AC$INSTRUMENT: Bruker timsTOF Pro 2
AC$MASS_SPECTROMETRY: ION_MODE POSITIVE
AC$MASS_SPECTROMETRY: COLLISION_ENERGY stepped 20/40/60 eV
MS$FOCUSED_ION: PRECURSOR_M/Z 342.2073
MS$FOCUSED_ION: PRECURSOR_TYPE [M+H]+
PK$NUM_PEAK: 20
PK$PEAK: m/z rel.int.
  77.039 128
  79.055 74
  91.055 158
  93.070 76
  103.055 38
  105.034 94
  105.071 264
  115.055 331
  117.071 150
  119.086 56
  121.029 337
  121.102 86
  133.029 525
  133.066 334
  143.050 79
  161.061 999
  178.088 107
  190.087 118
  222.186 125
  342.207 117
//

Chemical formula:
C21H27NO3
PRECURSOR_FORMULA:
C21H28NO3+
Peak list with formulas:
161.061 C10H9O2+; 133.029 C8H5O2+; 121.029 C7H5O2+
Key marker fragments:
105.034 = benzoyl; 77.039 = phenyl
Structure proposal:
O=C(c1ccccc1OC1CC1)N1CC2(CCC2)C1C1CCOCC1
Compound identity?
2-(2-cyclopropoxybenzoyl)-1-(oxan-4-yl)-2-azaspiro[3.3]heptane
